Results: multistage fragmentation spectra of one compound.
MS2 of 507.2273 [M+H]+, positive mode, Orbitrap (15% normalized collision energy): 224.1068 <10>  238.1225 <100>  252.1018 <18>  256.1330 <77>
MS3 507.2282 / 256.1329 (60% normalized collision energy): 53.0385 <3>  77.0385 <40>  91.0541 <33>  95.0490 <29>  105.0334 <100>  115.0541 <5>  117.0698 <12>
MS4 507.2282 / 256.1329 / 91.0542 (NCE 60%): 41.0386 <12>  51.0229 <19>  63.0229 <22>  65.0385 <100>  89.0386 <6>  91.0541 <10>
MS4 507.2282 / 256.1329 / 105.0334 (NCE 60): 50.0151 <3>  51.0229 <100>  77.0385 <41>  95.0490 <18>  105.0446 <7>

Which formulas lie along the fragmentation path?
C32H31N2O4+, minus C16H13NO2 gives C16H18NO2+, minus C9H11NO2 gives C7H7+
C32H31N2O4+, minus C16H13NO2 gives C16H18NO2+, minus C9H13NO gives C7H5O+
Proposed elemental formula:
C32H30N2O4
Translate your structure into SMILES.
O=C(NC(COC(=O)C(Cc1ccccc1)NC(=O)c1ccccc1)Cc1ccccc1)c1ccccc1
State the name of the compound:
Asperphenamate
